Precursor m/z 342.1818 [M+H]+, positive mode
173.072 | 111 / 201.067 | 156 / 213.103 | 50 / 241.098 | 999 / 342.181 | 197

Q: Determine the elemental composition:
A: C19H23N3O3
Q: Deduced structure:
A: CC1COCCN1C(=O)CCc1nc2ccccc2c(=O)n1C1CC1
Q: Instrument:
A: Bruker timsTOF Pro 2
Q: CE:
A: 20/40/60 eV combined
Q: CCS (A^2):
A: 184.3
